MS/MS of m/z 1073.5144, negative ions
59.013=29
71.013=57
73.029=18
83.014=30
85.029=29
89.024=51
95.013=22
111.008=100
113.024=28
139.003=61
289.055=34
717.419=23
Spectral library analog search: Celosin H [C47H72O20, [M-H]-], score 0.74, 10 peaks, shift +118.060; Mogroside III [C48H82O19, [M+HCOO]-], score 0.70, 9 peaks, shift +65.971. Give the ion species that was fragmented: [M-H]-. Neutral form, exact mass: 1074.5247. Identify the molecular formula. C52H82O23. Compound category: Lipids and lipid-like molecules > Prenol lipids > Terpene glycosides. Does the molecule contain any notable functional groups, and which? carboxylic acid, ester, alcohol, glycoside. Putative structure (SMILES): CC1(C)CCC2(C(=O)OC3OC(CO)C(O)C(O)C3O)C(O)CC3(C)C(=CCC4C5(C)CCC(OC6OC(C(=O)O)C(OC7OCC(O)C(O)C7O)C(OC7OCC(O)(CO)C7O)C6O)C(C)(C)C5CCC43C)C2C1. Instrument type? Orbitrap ID-X. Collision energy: stepped or merged NCE 20/30/60.
